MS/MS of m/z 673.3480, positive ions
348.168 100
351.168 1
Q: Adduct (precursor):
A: [2M+Na]+
Q: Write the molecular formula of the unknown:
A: C19H23N3O2
Q: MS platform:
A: Bruker timsTOF Pro 2
Q: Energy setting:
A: 20 eV
Q: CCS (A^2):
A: 243.5
